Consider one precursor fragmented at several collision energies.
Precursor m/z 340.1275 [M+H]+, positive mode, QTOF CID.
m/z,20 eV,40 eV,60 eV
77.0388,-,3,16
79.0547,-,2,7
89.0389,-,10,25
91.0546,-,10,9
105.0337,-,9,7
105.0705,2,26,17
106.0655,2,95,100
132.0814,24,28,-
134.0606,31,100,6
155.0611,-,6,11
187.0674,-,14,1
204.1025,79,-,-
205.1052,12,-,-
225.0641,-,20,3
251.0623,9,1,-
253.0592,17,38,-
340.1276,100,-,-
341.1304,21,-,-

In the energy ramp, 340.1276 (C16H17F3N3O2+) starts as the base peak and 106.0655 (C7H8N+) ends as it.
Q: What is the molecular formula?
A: C16H16F3N3O2
Q: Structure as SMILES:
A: O=C(NC1CC(O)C1)c1ccc(Cn2ccc(C(F)(F)F)n2)cc1
